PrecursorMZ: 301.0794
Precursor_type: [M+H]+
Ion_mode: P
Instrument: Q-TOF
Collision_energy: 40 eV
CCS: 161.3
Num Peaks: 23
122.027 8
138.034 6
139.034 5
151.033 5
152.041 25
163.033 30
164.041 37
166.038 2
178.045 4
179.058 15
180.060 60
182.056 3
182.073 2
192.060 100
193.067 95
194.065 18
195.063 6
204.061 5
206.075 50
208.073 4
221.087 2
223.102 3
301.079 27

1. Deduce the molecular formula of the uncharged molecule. C11H16N4O2S2
2. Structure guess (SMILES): Cc1nc(NCCNS(C)(=O)=O)c2c(C)csc2n1
